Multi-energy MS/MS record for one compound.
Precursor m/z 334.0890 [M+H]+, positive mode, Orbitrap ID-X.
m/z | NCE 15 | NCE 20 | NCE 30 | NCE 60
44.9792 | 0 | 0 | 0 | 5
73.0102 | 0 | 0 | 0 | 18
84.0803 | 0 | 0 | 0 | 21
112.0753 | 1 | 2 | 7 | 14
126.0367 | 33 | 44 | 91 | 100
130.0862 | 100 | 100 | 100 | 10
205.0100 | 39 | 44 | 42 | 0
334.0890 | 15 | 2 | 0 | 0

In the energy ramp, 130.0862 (C6H12NO2+) starts as the base peak and 126.0367 (C6H8NS+) ends as it.
Question: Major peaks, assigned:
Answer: 205.0100 C6H9N2O2S2+; 130.0862 C6H12NO2+; 126.0367 C6H8NS+; 112.0753 C6H10NO+; 84.0803 C5H10N+
Question: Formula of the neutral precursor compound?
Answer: C12H19N3O4S2
Question: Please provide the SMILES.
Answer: Cc1csc(C(C)NS(=O)(=O)N2CCCC(C(=O)O)C2)n1
